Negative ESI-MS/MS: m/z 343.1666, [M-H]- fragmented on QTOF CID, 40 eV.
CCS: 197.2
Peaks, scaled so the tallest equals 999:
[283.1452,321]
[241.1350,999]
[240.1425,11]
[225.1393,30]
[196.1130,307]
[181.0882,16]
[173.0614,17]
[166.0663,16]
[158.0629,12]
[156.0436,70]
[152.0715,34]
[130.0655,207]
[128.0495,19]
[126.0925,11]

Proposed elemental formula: C19H24N2O4
Structure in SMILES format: COC(=O)C1(NC(=O)C2CCN(C(C)=O)CC2)CCc2ccccc21
